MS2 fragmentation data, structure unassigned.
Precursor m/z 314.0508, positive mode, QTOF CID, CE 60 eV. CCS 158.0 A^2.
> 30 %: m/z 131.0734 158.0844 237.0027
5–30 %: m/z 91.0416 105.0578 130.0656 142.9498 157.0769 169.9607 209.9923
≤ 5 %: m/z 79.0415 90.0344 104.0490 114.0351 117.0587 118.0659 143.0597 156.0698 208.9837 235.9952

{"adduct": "[M+H]+", "formula": "C12H16BrN3O2", "smiles": "COC1CC(C(N)=O)N(c2ccc(Br)c(C)n2)C1"}
